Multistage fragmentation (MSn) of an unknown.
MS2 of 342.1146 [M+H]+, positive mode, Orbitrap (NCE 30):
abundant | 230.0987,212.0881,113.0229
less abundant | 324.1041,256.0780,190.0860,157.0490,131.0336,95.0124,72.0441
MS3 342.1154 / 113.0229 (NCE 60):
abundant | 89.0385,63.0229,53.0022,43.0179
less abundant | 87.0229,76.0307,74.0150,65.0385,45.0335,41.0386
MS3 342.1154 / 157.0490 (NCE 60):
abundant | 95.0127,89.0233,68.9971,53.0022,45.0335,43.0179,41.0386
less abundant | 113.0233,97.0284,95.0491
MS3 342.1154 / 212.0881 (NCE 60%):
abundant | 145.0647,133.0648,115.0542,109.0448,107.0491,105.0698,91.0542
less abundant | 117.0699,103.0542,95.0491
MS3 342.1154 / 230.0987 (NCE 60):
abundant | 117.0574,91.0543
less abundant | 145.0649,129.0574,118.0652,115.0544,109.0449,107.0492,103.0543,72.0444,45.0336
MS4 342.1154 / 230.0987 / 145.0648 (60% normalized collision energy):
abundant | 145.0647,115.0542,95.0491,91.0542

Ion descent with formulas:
C16H18F2NO5+, minus C11H13F2NO2 gives C5H5O3+
C16H18F2NO5+, minus C9H9F2NO gives C7H9O4+
C16H18F2NO5+, minus C5H6O4 gives C11H12F2NO+
C16H18F2NO5+, minus C5H4O3 gives C11H14F2NO2+, minus CH5F2NO gives C10H9O+
{"formula": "C16H17F2NO5", "smiles": "O=C(O)C1(C(=O)N2CCOC(c3cccc(OC(F)F)c3)C2)CC1"}
